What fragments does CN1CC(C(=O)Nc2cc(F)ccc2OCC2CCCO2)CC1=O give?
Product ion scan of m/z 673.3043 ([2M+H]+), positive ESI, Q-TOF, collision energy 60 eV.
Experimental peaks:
30-100%: m/z 333.1250	98.0605 [C5H8NO+]	85.0660 [C5H9O+]
5-30%: m/z 126.0589
Collision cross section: 245.2
